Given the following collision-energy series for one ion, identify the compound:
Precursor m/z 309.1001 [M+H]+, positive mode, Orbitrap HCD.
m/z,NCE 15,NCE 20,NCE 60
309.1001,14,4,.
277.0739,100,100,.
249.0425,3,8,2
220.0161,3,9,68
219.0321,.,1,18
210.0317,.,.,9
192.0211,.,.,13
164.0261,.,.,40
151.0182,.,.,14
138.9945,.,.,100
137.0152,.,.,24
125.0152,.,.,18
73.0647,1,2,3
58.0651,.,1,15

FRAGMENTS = 277.0739 C14H14ClN2O2+; 220.0161 C11H7ClNO2+; 219.0321 C11H8ClN2O+; 192.0211 C10H7ClNO+; 164.0261 C9H7ClN+; 125.0152 C7H6Cl+; 58.0651 C3H8N+
FORMULA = C15H17ClN2O3
SMILES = COCCCNC(=O)Cc1cc(-c2ccc(Cl)cc2)on1
